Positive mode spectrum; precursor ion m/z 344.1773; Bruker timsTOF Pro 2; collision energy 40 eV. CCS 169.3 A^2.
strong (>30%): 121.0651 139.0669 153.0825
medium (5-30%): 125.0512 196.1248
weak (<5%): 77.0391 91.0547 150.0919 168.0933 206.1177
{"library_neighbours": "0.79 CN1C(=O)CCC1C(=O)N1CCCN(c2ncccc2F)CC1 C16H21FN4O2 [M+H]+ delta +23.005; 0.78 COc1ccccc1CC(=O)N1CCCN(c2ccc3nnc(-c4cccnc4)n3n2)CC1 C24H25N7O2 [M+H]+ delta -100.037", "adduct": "[M+H]+", "neutral_mass": "343.1696", "candidate_formulas": "C19H22FN3O2 (+1.2 ppm), C14H25F4N3S (-1.5 ppm), C22H21N3O (+4.5 ppm), C11H21N9O4 (-4.7 ppm); 41 CHNOPSFCl formulas within 10 ppm", "formula": "C19H22FN3O2", "precursor_ion": "C19H23FN3O2+", "name": "1-[4-(3-fluoropyridin-2-yl)-1,4-diazepan-1-yl]-2-(4-methoxyphenyl)ethan-1-one", "smiles": "COc1ccc(CC(=O)N2CCCN(c3ncccc3F)CC2)cc1"}
